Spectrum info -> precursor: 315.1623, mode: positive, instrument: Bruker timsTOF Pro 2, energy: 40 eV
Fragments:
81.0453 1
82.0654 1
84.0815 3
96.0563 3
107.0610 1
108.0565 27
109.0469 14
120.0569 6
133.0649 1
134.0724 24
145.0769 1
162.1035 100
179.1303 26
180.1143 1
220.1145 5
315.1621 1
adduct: [M+H]+
neutral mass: 314.1543
precursor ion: C17H20FN4O+
fragments: 220.1145 C13H15FNO+, 84.0815 C5H10N+
diagnostic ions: 84.0815 = tetrahydropyridinium (piperidine type)
formula: C17H19FN4O
rdbe: 10
groups: amide, benzene ring, piperidine, aryl fluoride
smiles: O=C(Cc1cccc(F)c1)NC1CCCN(c2cccnn2)C1
